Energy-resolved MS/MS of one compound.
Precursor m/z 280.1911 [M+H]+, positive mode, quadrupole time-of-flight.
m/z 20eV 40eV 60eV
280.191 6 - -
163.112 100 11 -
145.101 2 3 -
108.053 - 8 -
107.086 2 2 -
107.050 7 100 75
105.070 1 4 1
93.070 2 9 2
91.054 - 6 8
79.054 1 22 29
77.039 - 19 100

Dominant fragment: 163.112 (C11H15O+) at low energy, 77.039 (C6H5+) at high energy.
Question: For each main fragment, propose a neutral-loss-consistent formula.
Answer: 163.112 C11H15O+, 107.050 C7H7O+, 79.054 C6H7+, 77.039 C6H5+
Question: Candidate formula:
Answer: C16H25NO3
Question: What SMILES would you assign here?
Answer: CC(C)COc1cccc(CNC(C(=O)O)C(C)C)c1
Question: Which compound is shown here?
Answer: 3-methyl-2-({[3-(2-methylpropoxy)phenyl]methyl}amino)butanoic acid
